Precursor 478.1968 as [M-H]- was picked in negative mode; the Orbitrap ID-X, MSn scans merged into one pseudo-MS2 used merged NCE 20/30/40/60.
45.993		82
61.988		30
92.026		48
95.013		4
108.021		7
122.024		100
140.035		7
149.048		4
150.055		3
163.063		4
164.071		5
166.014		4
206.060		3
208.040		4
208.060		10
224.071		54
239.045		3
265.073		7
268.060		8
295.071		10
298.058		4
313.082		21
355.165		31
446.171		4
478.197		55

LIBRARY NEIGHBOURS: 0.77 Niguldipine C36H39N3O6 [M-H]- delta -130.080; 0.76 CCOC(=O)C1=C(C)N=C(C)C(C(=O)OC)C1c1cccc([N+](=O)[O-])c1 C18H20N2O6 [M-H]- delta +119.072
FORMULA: C26H29N3O6
SMILES: COC(=O)C1=C(C)NC(C)=C(C(=O)OCCN(C)Cc2ccccc2)C1c1cccc([N+](=O)[O-])c1
NAME: Nicardipine
